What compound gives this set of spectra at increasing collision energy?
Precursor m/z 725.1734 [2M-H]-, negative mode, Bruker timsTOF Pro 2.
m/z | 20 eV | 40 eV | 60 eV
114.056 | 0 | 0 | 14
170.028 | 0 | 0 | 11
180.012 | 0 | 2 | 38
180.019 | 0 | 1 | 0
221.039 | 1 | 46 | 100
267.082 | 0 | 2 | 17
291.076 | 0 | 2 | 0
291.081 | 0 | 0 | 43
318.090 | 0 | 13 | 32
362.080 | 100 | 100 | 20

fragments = 291.081 C14H15N2O3S-; 221.039 C10H9N2O2S-; 114.056 C5H8NO2-
formula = C16H17N3O5S
smiles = CS(=O)(=O)c1ccccc1-n1cc(C(=O)N2CCCC2C(=O)O)cn1
